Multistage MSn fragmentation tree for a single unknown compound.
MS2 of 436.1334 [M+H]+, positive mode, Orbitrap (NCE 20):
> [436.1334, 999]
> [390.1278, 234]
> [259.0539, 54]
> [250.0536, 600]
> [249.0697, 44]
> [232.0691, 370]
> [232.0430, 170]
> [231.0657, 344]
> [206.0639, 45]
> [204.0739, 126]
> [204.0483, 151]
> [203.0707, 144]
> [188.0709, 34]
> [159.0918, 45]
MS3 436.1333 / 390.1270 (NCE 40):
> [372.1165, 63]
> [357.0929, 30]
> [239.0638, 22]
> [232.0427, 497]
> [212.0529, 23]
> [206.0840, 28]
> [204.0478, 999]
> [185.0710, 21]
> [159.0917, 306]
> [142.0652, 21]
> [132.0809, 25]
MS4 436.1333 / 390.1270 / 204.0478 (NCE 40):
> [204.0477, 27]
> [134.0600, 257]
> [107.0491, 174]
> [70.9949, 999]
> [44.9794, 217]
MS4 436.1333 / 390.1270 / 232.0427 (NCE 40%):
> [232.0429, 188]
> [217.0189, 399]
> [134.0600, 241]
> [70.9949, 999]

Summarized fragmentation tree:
C23H22N3O4S+, minus CH2O2 gives C22H20N3O2S+, minus C11H10N2O gives C11H10NOS+
C23H22N3O4S+, minus CH2O2 gives C22H20N3O2S+, minus C10H10N2 gives C12H10NO2S+
1. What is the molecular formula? C23H21N3O4S
2. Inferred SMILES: c1(OC)ccccc1-c1nc(CC(=O)NC(Cc2c[nH]c3ccccc23)C(=O)O)cs1
